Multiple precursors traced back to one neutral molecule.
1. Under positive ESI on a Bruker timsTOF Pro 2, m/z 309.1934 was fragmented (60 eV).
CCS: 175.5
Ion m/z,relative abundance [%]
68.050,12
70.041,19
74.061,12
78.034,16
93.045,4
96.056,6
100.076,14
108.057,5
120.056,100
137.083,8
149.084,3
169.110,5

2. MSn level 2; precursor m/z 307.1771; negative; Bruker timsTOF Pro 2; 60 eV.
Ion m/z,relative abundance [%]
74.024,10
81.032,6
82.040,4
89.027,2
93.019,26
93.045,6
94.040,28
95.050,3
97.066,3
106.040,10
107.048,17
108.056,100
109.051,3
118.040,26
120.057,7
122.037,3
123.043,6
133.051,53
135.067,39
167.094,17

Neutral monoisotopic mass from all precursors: 308.1861 from 309.1934 as [M+H]+, 308.1844 from 307.1771 as [M-H]-.
FORMULA: C15H24N4O3
FRAGMENTS: from the [M+H]+ precursor, 120.056 C6H6N3+; 100.076 C5H10NO+; 78.034 C5H4N+; 74.061 C3H8NO+; 70.041 C2H4N3+
SMILES: COC1CC(c2ncn[nH]2)N(C(=O)COC2CCCCC2)C1
